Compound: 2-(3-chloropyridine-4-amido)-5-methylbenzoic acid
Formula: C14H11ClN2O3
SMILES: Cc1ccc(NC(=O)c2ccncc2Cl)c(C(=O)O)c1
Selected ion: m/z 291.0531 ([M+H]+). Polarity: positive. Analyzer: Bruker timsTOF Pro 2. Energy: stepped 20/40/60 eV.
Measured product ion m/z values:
high (over 30%): 104.050 / 160.040 / 273.043 / 291.054
mid (5 to 30%): 77.039 / 114.011 / 139.990 / 210.079 / 245.048
low (up to 5%): 78.035 / 111.996 / 113.003 / 181.076 / 182.084 / 209.071 / 247.064
